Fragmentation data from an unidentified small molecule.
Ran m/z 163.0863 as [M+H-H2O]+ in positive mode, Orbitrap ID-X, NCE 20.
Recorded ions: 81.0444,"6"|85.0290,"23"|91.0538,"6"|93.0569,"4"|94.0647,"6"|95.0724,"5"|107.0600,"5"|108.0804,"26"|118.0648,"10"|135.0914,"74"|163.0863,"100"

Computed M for [M+H-H2O]+: 163.0863 + 17.0033 = 180.0896
Neutral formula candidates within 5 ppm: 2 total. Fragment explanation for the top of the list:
C9H12N2O2 -1.6 ppm, 86%
Top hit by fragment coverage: C9H12N2O2 [-1.6 ppm, RDBE 5]
Product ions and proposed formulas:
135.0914 C8H11N2+, loss of carbon monoxide (CO)
118.0648 C8H8N+, loss of CH3NO
107.0600 C6H7N2+, loss of C3H4O
93.0569 C6H7N+, loss of C3H4NO
81.0444 C4H5N2+, loss of C5H6O
Here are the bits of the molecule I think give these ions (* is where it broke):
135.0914 *c1n[nH]c2c1CCCCC2
Assigned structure O=C(O)c1n[nH]c2c1CCCCC2; molecular formula C9H12N2O2.
